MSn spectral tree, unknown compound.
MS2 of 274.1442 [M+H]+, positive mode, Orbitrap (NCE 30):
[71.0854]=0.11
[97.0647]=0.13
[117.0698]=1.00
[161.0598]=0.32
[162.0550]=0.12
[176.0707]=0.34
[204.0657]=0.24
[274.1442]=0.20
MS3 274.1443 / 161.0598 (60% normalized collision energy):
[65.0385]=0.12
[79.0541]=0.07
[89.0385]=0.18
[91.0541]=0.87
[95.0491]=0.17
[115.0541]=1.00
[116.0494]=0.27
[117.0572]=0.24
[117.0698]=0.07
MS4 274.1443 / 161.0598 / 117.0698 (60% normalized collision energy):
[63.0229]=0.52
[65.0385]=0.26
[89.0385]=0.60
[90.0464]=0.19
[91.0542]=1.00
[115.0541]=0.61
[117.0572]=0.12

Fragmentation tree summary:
C16H20NO3+, minus C6H11NO gives C10H9O2+, minus CO2 gives C9H9+
Question: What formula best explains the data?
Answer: C16H19NO3
Question: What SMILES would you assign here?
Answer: c1cc2c(c(C(=O)O)c1)CCN(C(=O)C1(CC)CC1)C2
Question: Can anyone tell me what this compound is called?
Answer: 2-(1-ethylcyclopropanecarbonyl)-1,2,3,4-tetrahydroisoquinoline-5-carboxylic acid
